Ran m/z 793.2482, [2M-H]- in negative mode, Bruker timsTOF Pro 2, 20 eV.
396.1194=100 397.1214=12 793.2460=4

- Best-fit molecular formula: C20H19N3O6
- Peak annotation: 396.1194 C20H18N3O6-
